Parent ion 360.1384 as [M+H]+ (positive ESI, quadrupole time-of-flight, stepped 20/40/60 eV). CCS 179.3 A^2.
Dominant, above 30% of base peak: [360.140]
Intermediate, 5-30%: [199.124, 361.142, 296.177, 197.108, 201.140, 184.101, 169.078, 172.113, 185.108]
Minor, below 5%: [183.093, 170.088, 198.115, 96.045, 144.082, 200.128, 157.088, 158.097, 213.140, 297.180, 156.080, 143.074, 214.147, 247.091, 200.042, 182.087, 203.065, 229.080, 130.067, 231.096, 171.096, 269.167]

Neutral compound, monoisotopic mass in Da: 359.1304
Top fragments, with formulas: 201.140 C13H17N2+; 199.124 C13H15N2+; 197.108 C13H13N2+
Determine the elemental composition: C18H21N3O3S
IHD? 10
Groups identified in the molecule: benzene ring; imidazole
Structure, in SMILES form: CCc1cccc(CC)c1-n1ccnc1S(=O)(=O)Cc1cc(C)on1
